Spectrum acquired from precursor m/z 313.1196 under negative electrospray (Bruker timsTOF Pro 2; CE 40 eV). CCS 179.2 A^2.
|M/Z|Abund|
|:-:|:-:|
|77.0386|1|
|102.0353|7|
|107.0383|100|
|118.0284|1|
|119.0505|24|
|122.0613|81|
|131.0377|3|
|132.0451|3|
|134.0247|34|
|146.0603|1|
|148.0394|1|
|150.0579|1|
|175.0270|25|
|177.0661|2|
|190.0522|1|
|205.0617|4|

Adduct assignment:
[M-H]-
Possible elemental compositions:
C9H20ClFN6O3 (-0.2 ppm), C17H18N2O4 (+0.7 ppm), C7H17ClF2N10 (-8.1 ppm); 50 CHNOPSFCl formulas within 10 ppm
Identify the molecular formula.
C17H18N2O4
What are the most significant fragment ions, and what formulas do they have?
175.0270 C9H5NO3-; 134.0247 C7H4NO2-; 122.0613 C7H8NO-; 119.0505 C8H7O-; 107.0383 C6H5NO-
Structure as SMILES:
COc1cccc(NC(=O)CNC(=O)c2ccccc2OC)c1
Which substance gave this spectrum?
N-(3-methoxyphenyl)-2-[(2-methoxyphenyl)formamido]acetamide
